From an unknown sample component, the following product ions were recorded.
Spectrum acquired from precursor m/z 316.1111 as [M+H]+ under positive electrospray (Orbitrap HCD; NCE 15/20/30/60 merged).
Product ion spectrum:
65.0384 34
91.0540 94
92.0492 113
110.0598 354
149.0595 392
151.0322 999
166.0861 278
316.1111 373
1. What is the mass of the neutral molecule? 315.1041
2. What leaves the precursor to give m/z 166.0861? C7H6N2S
3. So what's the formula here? C16H17N3O2S
4. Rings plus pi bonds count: 10
5. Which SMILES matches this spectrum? c1(C)cccc(NC(=S)NC(=O)c2cccc(C)c2OC)n1
